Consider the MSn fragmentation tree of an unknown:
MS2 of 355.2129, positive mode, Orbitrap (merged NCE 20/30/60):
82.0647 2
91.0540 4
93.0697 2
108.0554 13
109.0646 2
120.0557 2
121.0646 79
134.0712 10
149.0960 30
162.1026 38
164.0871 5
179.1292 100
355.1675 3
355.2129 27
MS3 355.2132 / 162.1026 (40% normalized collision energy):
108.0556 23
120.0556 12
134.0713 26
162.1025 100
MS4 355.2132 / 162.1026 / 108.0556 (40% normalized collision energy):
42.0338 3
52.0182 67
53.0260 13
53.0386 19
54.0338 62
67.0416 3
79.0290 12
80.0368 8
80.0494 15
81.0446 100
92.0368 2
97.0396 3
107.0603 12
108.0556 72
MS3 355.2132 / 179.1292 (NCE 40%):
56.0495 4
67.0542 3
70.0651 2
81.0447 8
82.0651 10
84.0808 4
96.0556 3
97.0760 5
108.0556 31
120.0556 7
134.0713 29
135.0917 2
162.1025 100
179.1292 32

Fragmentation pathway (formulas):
C20H27N4O2+, minus C11H15NO2 gives C9H12N3+, minus C4H6 gives C5H6N3+
C20H27N4O2+, minus C11H12O2 gives C9H15N4+
- Which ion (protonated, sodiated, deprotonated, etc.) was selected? [M+H]+
- what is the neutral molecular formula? C20H26N4O2
- Any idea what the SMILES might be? CCC(C(=O)NC1CCCN(c2cccnn2)C1)c1ccc(OC)cc1
- Compound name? 2-(4-methoxyphenyl)-N-[1-(pyridazin-3-yl)piperidin-3-yl]butanamide
